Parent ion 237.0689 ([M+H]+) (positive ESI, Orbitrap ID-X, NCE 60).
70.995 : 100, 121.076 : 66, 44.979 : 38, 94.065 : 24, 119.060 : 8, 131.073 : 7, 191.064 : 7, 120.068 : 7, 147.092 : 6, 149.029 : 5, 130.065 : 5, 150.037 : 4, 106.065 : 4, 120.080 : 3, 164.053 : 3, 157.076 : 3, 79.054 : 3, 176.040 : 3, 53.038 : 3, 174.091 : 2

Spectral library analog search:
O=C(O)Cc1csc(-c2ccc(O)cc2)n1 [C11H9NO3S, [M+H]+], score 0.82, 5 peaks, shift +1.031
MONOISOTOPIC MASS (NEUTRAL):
236.0619
What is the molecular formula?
C11H12N2O2S
What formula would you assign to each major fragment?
191.064 C10H11N2S+, 94.065 C6H8N+, 79.054 C6H7+
Record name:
2-[2-(2,5-dimethyl-1H-pyrrol-1-yl)-1,3-thiazol-4-yl]acetic acid
Can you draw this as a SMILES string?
Cc1ccc(C)n1-c1nc(CC(=O)O)cs1
